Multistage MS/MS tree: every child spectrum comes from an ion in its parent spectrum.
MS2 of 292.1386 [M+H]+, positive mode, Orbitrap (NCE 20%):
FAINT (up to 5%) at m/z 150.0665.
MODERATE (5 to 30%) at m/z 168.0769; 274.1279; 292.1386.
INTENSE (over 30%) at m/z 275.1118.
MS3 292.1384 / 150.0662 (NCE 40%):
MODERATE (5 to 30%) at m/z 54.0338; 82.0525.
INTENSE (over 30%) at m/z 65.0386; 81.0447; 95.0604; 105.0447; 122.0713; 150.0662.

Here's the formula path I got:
C11H17F3N5O+, minus C4H9F3N2 gives C7H8N3O+
{"formula": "C11H16F3N5O", "smiles": "NCCC(NC(=O)c1n[nH]c2c1CNCC2)C(F)(F)F"}
